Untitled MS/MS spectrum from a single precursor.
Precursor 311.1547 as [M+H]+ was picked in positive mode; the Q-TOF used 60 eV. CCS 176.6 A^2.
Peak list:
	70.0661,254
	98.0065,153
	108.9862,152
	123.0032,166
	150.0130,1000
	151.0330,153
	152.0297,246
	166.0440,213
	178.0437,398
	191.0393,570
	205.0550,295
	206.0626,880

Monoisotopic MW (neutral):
310.1463
Which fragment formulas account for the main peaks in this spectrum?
205.0550 C9H9N4S+, 191.0393 C8H7N4S+, 178.0437 C8H8N3S+, 166.0440 C7H8N3S+, 152.0297 C6H6N3S+, 150.0130 C6H4N3S+, 123.0032 C5H3N2S+, 70.0661 C4H8N+
Molecular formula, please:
C14H22N4O2S
Hydrogen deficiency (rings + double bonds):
6
What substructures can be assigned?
alcohol; tertiary amine; aniline nitrogen; nitrile; piperazine
Proposed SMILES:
CCOCC(O)CN1CCN(c2snc(C)c2C#N)CC1
